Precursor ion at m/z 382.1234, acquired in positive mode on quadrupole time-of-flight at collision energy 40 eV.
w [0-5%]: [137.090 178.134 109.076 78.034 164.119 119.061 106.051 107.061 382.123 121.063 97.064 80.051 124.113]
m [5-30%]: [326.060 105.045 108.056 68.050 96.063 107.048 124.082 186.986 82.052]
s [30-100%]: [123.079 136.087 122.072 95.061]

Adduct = [M+H]+
Neutral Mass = 381.1159
Precursor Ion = C17H21FN3O4S+
Fragments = 326.060 C13H13FN3O4S+, 186.986 C7H4FO3S+, 178.134 C10H16N3+, 164.119 C9H14N3+, 136.087 C7H10N3+, 122.072 C6H8N3+, 109.076 C6H9N2+
Neutral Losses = C4H8 (butene) to 326.060
Formula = C17H20FN3O4S
Rdbe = 9
Groups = carboxylic acid, sulfonamide, benzene ring, pyrazole, aryl fluoride
Smiles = CC(C)Cn1ncc(NS(=O)(=O)c2ccc(C(=O)O)c(F)c2)c1C1CC1
Name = 4-{[5-cyclopropyl-1-(2-methylpropyl)-1H-pyrazol-4-yl]sulfamoyl}-2-fluorobenzoic acid
